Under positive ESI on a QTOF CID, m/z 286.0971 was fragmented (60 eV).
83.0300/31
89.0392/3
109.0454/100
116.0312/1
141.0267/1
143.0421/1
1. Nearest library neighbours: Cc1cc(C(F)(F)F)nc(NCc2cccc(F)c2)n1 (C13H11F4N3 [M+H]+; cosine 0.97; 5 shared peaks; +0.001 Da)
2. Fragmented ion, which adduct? [M+H]+
3. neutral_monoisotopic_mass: 285.0889
4. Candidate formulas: C10H15N5O3S (+0.9 ppm), C13H11F4N3 (+3.2 ppm), C12H13F2N3O3 (-9.4 ppm); 32 CHNOPSFCl formulas within 10 ppm
5. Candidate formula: C13H11F4N3
6. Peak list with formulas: 109.0454 C7H6F+; 89.0392 C7H5+
7. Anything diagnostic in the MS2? 109.0454 = fluorobenzyl
8. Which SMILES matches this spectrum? Cc1cc(C(F)(F)F)nc(NCc2ccc(F)cc2)n1
